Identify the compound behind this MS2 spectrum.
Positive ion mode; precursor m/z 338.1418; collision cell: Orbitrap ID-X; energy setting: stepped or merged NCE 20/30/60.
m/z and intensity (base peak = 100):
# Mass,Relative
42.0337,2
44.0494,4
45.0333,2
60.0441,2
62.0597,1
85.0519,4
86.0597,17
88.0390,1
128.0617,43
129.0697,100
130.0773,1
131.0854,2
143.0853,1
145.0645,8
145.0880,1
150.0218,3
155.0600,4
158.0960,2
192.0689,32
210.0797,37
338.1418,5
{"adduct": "[M+H]+", "formula": "C17H23NO4S", "smiles": "CC(C)S(=O)(=O)CC(=O)N1CCOC2(CCc3ccccc32)C1"}
